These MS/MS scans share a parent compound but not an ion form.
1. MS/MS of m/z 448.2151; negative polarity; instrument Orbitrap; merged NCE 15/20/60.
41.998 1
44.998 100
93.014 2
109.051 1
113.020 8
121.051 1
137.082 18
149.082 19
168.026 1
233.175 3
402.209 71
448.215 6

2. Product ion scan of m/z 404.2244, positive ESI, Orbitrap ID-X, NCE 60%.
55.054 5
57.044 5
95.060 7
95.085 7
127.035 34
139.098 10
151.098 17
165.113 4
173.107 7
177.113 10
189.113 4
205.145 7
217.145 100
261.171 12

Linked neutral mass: 403.2169 from 448.2151 as [M+HCOO]-; 403.2171 from 404.2244 as [M+H]+
1. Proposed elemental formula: C21H27F2N5O
2. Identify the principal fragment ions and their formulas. from the [M+HCOO]- precursor, 402.209 C21H26F2N5O-
3. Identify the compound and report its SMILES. CCNc1cc(N2CCCC(CCC(=O)NCc3cc(F)cc(F)c3)C2)ncn1
